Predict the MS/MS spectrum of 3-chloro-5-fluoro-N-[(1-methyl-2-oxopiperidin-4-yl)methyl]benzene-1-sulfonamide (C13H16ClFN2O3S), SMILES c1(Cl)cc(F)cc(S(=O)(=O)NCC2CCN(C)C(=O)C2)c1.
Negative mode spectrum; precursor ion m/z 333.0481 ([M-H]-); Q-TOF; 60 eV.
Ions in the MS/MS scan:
63.9630 [6] [O2S-], 64.9706 [8] [HO2S-], 77.9651 [18] [NO2S-], 82.0305 [3], 88.0186 [21], 91.9808 [4] [CH2NO2S-], 108.0250 [8], 128.9917 [38] [C6H3ClF-], 141.1034 [18] [C7H13N2O-], 144.0023 [100], 144.9858 [22], 192.9521 [4], 207.9637 [31] [C6H4ClFNO2S-]
